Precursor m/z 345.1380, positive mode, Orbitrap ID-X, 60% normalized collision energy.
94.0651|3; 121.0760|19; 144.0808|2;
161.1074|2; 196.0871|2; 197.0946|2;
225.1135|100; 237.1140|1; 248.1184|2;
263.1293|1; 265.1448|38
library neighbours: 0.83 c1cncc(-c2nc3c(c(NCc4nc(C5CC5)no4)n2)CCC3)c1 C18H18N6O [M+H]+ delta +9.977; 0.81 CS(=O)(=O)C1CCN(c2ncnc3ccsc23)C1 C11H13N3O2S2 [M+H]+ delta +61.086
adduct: [M+H]+
candidate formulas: C17H20N4O2S (+0.1 ppm), C11H23Cl2FN6O (+3.7 ppm), C15H27Cl2FO3 (-4.1 ppm), C10H23ClFN6O2P (+4.2 ppm); 34 CHNOPSFCl formulas within 5 ppm
formula: C17H20N4O2S
fragments: 265.1448 C16H17N4+, 225.1135 C13H13N4+, 121.0760 C7H9N2+
smiles: CS(=O)(=O)C1CCN(c2nc(-c3cccnc3)nc3c2CCC3)C1
